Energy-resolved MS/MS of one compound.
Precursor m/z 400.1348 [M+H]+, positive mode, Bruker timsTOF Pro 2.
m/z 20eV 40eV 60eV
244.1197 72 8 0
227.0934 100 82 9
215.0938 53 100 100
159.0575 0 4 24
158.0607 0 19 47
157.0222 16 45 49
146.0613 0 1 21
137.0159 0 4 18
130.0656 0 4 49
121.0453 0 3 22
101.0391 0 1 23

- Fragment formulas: 244.1197 C12H14N5O+; 227.0934 C12H11N4O+; 157.0222 C8H7ClF+; 130.0656 C9H8N+; 121.0453 C8H6F+; 101.0391 C8H5+
- Determine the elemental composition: C20H19ClFN5O
- Translate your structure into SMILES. Cc1ccc2c(c1)c(=O)n(C)c1nnc(CNC(C)c3ccc(F)cc3Cl)n21
